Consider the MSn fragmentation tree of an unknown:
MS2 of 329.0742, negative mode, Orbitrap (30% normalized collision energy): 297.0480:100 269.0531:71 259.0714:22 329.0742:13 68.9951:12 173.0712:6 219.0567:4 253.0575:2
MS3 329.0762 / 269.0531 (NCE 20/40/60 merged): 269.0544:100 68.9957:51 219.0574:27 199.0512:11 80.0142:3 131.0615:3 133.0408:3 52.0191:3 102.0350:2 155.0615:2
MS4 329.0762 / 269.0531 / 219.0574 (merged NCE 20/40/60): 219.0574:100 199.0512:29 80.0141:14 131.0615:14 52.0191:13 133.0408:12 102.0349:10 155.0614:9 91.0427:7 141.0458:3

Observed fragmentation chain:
C14H12F3N2O4-, minus C2H4O2 gives C12H8F3N2O2-, minus CF2 gives C11H8FN2O2-
adduct: [M-H]-
formula: C14H13F3N2O4
class: Pyrazoles
name: methyl 3,3,3-trifluoro-2-hydroxy-2-(5-methyl-3-oxo-2-phenyl-2,3-dihydro-1H-pyrazol-4-yl)propanoate
smiles: COC(=O)C(O)(c1c(C)[nH]n(-c2ccccc2)c1=O)C(F)(F)F
